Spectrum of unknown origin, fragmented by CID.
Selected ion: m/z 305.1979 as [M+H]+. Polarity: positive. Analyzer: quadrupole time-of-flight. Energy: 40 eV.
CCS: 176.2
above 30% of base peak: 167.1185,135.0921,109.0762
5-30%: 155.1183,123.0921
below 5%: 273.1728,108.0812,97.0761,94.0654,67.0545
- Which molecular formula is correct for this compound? C16H24N4O2
- Proposed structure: COCCn1nc(C)c(CNC(=O)C2(C#N)CCCC2)c1C
